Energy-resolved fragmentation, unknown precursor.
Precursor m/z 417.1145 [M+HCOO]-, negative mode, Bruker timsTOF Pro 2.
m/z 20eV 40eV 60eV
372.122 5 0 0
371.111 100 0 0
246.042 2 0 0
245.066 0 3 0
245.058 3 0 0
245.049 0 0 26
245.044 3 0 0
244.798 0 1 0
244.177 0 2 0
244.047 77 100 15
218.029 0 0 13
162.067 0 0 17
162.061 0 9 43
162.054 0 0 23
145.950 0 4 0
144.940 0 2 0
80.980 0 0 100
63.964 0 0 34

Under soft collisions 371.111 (C16H23N2O4S2-) leads; under hard collisions 80.980 (C4HS-) leads.
fragments: 371.111 C16H23N2O4S2-, 244.047 C10H14NO2S2-, 162.061 C6H12NO2S-, 80.980 C4HS-, 63.964 O2S-
formula: C16H24N2O4S2
smiles: CC1CCN(S(=O)(=O)c2ccc(C(=O)NCC3(C)COC3)s2)CC1
